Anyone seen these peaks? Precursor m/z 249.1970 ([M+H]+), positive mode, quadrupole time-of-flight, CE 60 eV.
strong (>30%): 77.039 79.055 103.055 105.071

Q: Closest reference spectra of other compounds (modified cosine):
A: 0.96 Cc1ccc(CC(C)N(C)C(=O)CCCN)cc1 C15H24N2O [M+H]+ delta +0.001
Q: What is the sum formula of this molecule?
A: C15H24N2O
Q: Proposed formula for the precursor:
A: C15H25N2O+
Q: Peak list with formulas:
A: 105.071 C8H9+; 103.055 C8H7+; 79.055 C6H7+; 77.039 C6H5+
Q: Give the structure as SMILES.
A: CCC(Cc1ccc(C)cc1)N(C)C(=O)CCN
